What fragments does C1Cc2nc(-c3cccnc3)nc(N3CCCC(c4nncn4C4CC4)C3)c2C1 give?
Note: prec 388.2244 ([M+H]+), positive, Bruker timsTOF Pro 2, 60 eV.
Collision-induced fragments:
|m/e|int|ion|
|:---|:---|:---|
|196.088|100|C12H10N3+|
|176.119|72|C10H14N3+|
|239.130|56|C14H15N4+|
|225.115|50|C13H13N4+|
|134.072|48|C7H8N3+|
|251.130|47|C15H15N4+|
|136.087|46|C7H10N3+|
|160.088|41|C9H10N3+|
|122.072|41|C6H8N3+|
|148.087|27|C8H10N3+|
|211.100|26|C12H11N4+|
|279.161|26|C17H19N4+|
CCS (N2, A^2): 194.6
